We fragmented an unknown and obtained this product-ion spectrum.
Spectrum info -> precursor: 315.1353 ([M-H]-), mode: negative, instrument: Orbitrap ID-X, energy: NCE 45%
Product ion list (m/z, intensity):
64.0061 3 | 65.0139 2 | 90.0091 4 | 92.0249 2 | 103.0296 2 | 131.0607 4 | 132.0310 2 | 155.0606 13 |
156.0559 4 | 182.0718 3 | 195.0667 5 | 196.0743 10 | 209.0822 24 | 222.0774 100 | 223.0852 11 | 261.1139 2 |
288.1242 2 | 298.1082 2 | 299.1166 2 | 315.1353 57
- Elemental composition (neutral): C18H16N6
- Output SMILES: Cc1cccc(-n2ncc3c(NCc4cccnc4)ncnc32)c1
